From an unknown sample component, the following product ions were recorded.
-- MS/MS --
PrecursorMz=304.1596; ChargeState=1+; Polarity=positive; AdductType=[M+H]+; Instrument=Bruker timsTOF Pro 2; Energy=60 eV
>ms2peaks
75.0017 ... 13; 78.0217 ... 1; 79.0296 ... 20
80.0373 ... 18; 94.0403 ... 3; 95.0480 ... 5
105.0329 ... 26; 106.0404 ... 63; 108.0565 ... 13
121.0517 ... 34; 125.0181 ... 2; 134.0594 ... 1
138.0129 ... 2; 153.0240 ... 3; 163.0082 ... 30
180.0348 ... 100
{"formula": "C15H21N5S", "rdbe": "8", "smiles": "C1(C)(C)CCC(Sc2nnc(-c3cnccn3)n2CC)C1"}
